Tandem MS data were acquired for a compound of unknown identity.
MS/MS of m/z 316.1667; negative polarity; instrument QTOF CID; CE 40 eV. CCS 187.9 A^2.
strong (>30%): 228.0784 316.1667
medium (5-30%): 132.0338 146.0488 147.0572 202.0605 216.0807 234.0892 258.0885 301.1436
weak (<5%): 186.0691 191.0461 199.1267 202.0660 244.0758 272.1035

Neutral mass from [M-H]-: 316.1667 + 1.0073 = 317.1740 Da.
22 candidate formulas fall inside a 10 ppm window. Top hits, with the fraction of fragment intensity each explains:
C17H23N3O3 +0.1 ppm, 89%
C10H23N9OS -2.1 ppm, 88%
C12H24ClN7O +2.8 ppm, 88%
Fragment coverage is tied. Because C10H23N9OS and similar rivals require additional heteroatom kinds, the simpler C17H23N3O3 is chosen (+0.1 ppm; RDBE 8).
With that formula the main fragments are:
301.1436 C16H19N3O3-, loss of a methyl radical (CH3)
272.1035 C14H14N3O3-, loss of C3H8
258.0885 C13H12N3O3-, loss of C4H10
234.0892 C11H12N3O3-, loss of C6H10
228.0784 C12H10N3O2-, loss of C5H12O
202.0605 C10H8N3O2-, loss of C7H14O
147.0572 C8H7N2O-, loss of C9H15NO2
146.0488 C8H6N2O-, loss of C9H16NO2
132.0338 C7H4N2O-, loss of C10H18NO2
In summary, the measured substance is CC(C)CC1COCCN1C(=O)c1ccc2c(c1)[nH]c(=O)n2C, of composition C17H23N3O3.
